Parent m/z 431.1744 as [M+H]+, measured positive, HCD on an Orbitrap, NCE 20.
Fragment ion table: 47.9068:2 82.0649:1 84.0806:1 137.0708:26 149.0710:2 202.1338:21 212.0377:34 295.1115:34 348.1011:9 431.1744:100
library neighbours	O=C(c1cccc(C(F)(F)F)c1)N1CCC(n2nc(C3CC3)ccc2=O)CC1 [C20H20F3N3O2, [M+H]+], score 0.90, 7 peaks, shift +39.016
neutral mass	430.1675
formula	C21H26N4O4S
rdbe	11
smiles	CN(C)S(=O)(=O)c1ccc(C(=O)N2CCC(n3nc(C4CC4)ccc3=O)CC2)cc1
